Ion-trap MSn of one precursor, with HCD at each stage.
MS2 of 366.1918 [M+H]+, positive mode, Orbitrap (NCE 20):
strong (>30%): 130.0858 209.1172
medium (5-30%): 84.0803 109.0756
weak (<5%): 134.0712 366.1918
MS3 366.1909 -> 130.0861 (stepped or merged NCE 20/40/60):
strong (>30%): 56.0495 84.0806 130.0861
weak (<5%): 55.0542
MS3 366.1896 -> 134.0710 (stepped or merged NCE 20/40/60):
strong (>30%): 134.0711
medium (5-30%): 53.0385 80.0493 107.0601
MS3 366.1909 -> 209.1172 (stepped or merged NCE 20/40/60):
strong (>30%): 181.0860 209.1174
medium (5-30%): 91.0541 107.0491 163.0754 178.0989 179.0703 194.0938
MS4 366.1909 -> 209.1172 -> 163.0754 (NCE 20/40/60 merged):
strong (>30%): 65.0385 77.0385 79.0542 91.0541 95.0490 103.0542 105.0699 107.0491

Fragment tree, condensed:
C19H28NO6+ -(C13H16O4)-> C6H12NO2+
C19H28NO6+ -(C7H11NO3)-> C12H17O3+ -(C2H6O)-> C10H11O2+
FORMULA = C19H27NO6
SMILES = CCC(C(=O)N1CCCCC1C(=O)O)c1cc(OC)c(OC)c(OC)c1
